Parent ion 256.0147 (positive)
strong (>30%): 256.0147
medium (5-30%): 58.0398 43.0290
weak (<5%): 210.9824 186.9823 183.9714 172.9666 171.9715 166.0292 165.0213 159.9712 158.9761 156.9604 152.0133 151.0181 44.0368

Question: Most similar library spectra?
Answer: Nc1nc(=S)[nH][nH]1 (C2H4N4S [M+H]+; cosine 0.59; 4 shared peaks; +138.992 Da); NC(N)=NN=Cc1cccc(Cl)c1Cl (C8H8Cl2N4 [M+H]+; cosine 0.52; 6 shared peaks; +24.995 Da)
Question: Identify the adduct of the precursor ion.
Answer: [M+H]+
Question: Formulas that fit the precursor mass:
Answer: C9H7Cl2N5 (-1.7 ppm), C13H6NO3P (-4.3 ppm), C7H5N5O4S (+4.7 ppm); 13 CHNOPSFCl formulas within 5 ppm
Question: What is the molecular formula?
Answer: C9H7Cl2N5
Question: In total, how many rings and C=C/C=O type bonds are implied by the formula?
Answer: 8
Question: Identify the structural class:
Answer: Halobenzenes
Question: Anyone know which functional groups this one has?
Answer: benzene ring; aryl chloride
Question: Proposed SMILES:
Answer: Nc1nnc(-c2cccc(Cl)c2Cl)c(N)n1
Question: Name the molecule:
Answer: lamotrigine
Question: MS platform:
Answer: Orbitrap ID-X
Question: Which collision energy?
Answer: stepped or merged NCE 15/20/45/60
